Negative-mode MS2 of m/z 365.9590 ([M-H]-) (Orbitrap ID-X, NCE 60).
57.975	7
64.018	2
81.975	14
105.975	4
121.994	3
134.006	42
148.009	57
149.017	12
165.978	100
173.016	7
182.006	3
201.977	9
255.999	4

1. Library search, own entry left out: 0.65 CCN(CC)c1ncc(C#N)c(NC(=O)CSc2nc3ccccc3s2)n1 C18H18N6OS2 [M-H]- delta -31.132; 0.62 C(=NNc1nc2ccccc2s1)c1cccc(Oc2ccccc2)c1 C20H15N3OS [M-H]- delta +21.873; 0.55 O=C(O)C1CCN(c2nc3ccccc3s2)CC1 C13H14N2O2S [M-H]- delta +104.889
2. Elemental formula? C14H10ClN3OS3
3. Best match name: 2-(1,3-benzothiazol-2-ylsulfanyl)-N'-[(E)-(5-chlorothiophen-2-yl)methylidene]acetohydrazide
4. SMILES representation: O=C(CSc1nc2ccccc2s1)NN=Cc1ccc(Cl)s1
